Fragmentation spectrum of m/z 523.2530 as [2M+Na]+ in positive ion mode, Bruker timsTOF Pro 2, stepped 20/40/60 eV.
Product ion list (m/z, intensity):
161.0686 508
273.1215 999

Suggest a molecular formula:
C13H18N2O3
Assign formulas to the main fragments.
273.1215 C13H18N2NaO3+; 161.0686 C7H10N2NaO+
RDBE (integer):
6
2D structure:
Cc1ccc(C(=O)NC(C)(C(=O)O)C2CC2)n1C
Identified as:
2-cyclopropyl-2-[(1,5-dimethyl-1H-pyrrol-2-yl)formamido]propanoic acid
